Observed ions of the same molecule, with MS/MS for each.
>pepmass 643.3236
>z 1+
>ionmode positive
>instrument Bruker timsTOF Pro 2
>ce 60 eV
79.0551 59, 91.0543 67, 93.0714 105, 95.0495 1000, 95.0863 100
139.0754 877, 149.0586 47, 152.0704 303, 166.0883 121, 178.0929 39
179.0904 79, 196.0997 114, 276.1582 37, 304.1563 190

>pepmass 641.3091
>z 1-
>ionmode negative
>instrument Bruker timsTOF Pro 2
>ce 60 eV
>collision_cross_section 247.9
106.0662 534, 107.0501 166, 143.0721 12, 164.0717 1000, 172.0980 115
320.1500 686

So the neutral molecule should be 321.1582 from 643.3236 as [2M+H]+; 321.1582 from 641.3091 as [2M-H]-.
formula	C17H23NO5
fragments	from the [2M+H]+ precursor, 304.1563 C17H22NO4+; 166.0883 C9H12NO2+; 152.0704 C8H10NO2+; 139.0754 C8H11O2+; 95.0495 C6H7O+
smiles	Cc1ccccc1OCC(=O)NCC(C(=O)O)C1CCOCC1
